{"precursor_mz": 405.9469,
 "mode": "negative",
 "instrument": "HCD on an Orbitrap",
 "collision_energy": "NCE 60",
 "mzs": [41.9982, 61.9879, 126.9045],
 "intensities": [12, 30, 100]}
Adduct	[M+Cl]-
Neutral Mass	370.9778
Precursor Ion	C9H11ClFIN3O4-
Fragments	126.9045 I-; 41.9982 CNO-
Diagnostic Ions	126.9045 = iodide; 41.9982 = cyanate
Formula	C9H11FIN3O4
Rdbe	5
Class	Pyrimidine nucleosides / Pyrimidine 2-deoxyribonucleosides
Groups	alcohol, pyrimidine
Smiles	C1(F)C(O)C(CO)OC1n1cc(I)c(N)nc1=O
Name	Fiacitabine
